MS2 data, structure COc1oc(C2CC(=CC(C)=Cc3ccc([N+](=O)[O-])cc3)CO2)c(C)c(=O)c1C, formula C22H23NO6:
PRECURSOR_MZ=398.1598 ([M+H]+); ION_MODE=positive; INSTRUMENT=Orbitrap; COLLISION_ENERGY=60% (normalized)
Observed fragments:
Peak m/z: 67.0540 83.0126 83.0489 129.0699 153.0548 155.0705 159.0808 168.0787
rel_int: 0.34 0.48 0.60 0.39 1.00 0.39 0.39 0.64
ion: [C5H7+] - [C5H7O+] - [C8H9O3+] [C8H11O3+] [C11H11O+] [C9H12O3+]
